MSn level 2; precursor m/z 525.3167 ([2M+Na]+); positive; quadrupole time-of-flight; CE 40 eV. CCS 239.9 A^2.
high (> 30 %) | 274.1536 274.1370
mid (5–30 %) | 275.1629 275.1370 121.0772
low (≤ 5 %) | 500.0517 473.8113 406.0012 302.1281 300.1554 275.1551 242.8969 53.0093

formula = C13H21N3O2
rdbe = 5
smiles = Cc1c(C(=O)N2CC(C)OC(C)(C)C2)cnn1C
